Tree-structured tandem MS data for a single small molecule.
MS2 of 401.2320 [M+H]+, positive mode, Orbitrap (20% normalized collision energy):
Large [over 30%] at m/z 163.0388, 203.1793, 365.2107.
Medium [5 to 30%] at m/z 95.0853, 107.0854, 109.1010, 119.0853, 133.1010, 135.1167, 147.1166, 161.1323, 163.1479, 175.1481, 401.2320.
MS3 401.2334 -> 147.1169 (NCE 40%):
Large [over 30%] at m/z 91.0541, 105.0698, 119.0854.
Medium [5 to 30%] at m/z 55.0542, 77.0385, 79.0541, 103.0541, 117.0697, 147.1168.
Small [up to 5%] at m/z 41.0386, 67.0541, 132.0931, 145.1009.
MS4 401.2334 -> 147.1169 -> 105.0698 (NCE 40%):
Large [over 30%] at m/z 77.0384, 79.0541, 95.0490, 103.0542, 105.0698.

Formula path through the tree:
C24H33O5+ -(C13H18O5)-> C11H15+ -(C3H6)-> C8H9+
1. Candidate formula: C24H32O5
2. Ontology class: Coumarins and derivatives
3. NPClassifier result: Shikimates and Phenylpropanoids > Coumarins > Simple coumarins
4. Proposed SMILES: CC1(O)CCC2C(C)(C)C(O)CCC2(C)C1COc1ccc2ccc(=O)oc2c1
5. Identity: 7-[(2,6-dihydroxy-2,5,5,8a-tetramethyl-3,4,4a,6,7,8-hexahydro-1H-naphthalen-1-yl)methoxy]chromen-2-one
6. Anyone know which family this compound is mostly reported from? Apiaceae
